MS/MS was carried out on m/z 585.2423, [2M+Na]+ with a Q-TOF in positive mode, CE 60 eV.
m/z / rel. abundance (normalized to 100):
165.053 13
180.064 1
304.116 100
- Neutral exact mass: 281.1263
- Chemical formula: C14H19NO5
- Determine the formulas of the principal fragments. 304.116 C14H19NNaO5+, 165.053 C7H10NaO3+
- RDBE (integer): 6
- Canonical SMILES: C1CC2CC(C(=O)N3C(C(=O)O)CC4OCCC43)C1O2
